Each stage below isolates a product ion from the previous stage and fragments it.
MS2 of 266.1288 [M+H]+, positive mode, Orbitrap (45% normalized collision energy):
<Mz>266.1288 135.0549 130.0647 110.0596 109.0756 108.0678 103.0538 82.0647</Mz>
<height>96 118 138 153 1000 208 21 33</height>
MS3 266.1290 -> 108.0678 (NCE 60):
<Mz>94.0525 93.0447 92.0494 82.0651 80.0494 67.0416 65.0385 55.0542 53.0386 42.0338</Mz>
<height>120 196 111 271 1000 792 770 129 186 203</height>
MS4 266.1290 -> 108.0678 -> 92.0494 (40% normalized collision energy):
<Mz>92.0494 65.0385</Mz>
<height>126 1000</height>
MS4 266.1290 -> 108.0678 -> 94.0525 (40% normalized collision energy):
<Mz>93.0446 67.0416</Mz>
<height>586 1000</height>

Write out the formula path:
C16H16N3O+ -(C10H8NO)-> C6H8N2+ -(H2N)-> C6H6N+
C16H16N3O+ -(C10H8NO)-> C6H8N2+ -(CH2)-> C5H6N2+
Q: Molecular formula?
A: C16H15N3O
Q: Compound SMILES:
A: c1cc(C#N)cc(C(C)C(=O)Nc2cnccc2C)c1
